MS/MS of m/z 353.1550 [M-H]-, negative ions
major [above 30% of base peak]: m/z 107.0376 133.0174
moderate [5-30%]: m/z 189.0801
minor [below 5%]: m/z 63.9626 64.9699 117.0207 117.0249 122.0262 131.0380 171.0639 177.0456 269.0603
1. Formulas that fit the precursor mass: C14H27FN2O5S (-0.5 ppm), C17H26N2O4S (+2.7 ppm), C15H29ClFN2O2P (-4.6 ppm); 62 CHNOPSFCl formulas within 10 ppm
2. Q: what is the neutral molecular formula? C17H26N2O4S
3. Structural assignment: CCOc1ccc(S(=O)(=O)N(CC)CC)cc1NC(=O)C1CCC1
4. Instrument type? Bruker timsTOF Pro 2
5. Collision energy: 60 eV
6. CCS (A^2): 185.6
